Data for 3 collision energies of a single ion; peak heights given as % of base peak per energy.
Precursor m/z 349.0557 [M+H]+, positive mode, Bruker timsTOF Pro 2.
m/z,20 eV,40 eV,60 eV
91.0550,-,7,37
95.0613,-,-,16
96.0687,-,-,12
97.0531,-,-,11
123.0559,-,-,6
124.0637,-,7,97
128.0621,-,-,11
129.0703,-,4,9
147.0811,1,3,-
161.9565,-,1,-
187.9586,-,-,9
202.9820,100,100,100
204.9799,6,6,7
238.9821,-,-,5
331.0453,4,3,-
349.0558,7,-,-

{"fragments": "202.9820 C6H8BrN2O+; 128.0621 C10H8+; 124.0637 C6H8N2O+; 96.0687 C5H8N2+; 95.0613 C5H7N2+; 91.0550 C7H7+", "formula": "C16H17BrN2O2", "smiles": "Cn1cc(Br)c(=O)c(NC(=O)CCCc2ccccc2)c1"}
